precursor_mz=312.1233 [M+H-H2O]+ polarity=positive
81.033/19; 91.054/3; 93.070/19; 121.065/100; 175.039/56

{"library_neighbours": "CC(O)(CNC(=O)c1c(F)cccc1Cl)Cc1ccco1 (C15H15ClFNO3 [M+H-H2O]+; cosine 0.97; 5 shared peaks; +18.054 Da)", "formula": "C18H19NO5", "smiles": "C(C)(O)(CNC(=O)c1cc2cccc(OC)c2o1)Cc1ccco1", "instrument": "Orbitrap ID-X", "collision_energy": "30% (normalized)"}
